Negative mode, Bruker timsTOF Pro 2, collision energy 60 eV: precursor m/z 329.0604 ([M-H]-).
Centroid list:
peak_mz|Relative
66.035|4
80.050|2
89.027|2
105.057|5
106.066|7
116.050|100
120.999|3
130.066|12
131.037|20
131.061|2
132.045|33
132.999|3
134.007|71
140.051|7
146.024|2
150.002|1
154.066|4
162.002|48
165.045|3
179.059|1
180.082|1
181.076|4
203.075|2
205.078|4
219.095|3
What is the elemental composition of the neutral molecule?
C16H14N2O4S
Ring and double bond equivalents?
11
Name:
2-[3-(4-cyano-2-methylbenzenesulfonamido)phenyl]acetic acid
What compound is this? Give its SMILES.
Cc1cc(C#N)ccc1S(=O)(=O)Nc1cccc(CC(=O)O)c1
